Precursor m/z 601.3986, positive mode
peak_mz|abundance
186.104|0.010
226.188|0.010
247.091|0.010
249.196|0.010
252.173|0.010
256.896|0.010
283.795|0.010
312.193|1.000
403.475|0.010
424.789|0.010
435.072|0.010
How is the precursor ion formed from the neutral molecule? [2M+Na]+. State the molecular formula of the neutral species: C18H27NO2. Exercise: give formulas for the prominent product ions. 312.193 C18H27NNaO2+. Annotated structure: C(=O)(Nc1c(C)cccc1C(C)C)C1OCCC1C(C)C. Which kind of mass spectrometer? Bruker timsTOF Pro 2. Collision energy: 40 eV. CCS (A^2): 274.9.
